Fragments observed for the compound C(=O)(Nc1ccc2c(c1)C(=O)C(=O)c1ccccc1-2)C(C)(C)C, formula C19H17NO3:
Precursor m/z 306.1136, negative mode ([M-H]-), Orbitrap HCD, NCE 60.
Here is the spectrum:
(41.998,100) | (249.042,50) | (222.055,11) | (192.045,10) | (220.040,8) |
(165.058,4) | (221.048,3)
